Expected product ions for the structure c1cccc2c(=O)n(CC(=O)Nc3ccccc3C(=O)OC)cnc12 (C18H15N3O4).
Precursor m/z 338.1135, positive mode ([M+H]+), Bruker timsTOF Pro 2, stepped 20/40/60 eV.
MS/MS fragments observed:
msms <- data.frame(mz = c(102.0342, 129.0451, 130.0291, 132.0448, 159.0557, 187.0508, 306.0874, 338.1141),
  intensity = c(0.15, 0.60, 0.28, 0.56, 0.85, 1.00, 0.16, 0.40),
  label = c("C7H4N+", "C8H5N2+", "C8H4NO+", "C8H6NO+", "C9H7N2O+", "C10H7N2O2+", "C17H12N3O3+", "C18H16N3O4+"))
